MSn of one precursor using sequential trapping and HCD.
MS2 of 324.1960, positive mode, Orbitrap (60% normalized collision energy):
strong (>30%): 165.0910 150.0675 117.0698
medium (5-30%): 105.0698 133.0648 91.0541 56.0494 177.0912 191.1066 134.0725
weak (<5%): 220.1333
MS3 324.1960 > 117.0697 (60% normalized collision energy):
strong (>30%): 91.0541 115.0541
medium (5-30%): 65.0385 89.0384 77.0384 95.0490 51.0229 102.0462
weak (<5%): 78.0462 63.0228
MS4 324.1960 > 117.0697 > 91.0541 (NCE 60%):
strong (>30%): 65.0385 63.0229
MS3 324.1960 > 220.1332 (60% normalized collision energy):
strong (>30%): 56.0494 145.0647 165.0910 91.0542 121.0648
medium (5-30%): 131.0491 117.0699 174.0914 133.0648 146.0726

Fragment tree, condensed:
C21H26NO2+ -(C12H17NO2)-> C9H9+ -(C2H2)-> C7H7+
C21H26NO2+ -(C8H8)-> C13H18NO2+
Anyone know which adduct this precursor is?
[M+H]+
Formula:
C21H25NO2
Structure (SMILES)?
COc1cc2c(cc1OC)C1CC(c3ccccc3)CCN1CC2
